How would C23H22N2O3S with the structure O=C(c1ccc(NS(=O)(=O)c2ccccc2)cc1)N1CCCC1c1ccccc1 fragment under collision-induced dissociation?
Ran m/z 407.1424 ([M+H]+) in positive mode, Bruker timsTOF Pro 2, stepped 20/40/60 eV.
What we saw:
strong (>30%): 260.038 407.143
medium (5-30%): 77.039 91.042 91.055 119.037 131.086
weak (<5%): 116.063 125.006 129.070 141.001 148.113
CCS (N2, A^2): 204.2
